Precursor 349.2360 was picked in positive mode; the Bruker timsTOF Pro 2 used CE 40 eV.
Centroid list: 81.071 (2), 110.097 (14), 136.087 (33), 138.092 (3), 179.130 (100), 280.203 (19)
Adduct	[M+H]+
Precursor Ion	C17H29N6O2+
Fragments	280.203 C15H26N3O2+, 179.130 C9H15N4+, 136.087 C7H10N3+
Formula	C17H28N6O2
Rdbe	7
Groups	amide, tertiary amine, piperidine
Smiles	C(C(=O)N1CCCC(NC(C)=O)C1)N1CCC(Cn2cncn2)CC1
Name	N-[1-(2-{4-[(1H-1,2,4-triazol-1-yl)methyl]piperidin-1-yl}acetyl)piperidin-3-yl]acetamide
